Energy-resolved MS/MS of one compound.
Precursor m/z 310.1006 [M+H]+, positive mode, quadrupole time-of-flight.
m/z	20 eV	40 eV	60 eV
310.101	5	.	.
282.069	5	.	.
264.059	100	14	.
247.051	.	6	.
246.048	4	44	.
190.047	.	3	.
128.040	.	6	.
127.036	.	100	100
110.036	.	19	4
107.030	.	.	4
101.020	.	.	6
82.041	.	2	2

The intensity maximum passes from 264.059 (C12H8F2N3O2+) at low energy to 127.036 (C7H5F2+) at high energy.
1. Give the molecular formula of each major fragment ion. 264.059 C12H8F2N3O2+; 246.048 C12H6F2N3O+; 127.036 C7H5F2+
2. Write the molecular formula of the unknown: C14H13F2N3O3
3. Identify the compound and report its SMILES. CCOC(=O)c1cc(NC(=O)Cc2cccc(F)c2F)[nH]n1
4. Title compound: ethyl 5-[2-(2,3-difluorophenyl)acetamido]-1H-pyrazole-3-carboxylate
